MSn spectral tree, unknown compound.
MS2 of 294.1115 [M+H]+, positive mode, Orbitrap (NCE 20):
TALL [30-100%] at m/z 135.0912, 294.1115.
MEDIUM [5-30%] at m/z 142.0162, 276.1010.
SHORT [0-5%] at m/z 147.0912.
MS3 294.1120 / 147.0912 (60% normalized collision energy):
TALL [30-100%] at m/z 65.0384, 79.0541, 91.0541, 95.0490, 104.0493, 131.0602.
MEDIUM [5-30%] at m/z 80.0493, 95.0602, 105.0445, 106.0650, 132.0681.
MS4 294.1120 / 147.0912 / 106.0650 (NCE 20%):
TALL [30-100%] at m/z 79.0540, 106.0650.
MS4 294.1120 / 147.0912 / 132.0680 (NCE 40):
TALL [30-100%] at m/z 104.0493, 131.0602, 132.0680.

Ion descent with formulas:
C13H17ClN5O+, minus C4H6ClN3O gives C9H11N2+, minus C2H3N gives C7H8N+
C13H17ClN5O+, minus C4H6ClN3O gives C9H11N2+, minus CH3 gives C8H8N2+
FORMULA	C13H16ClN5O
SMILES	Cn1nccc1C1(O)CCN(c2ncncc2Cl)CC1
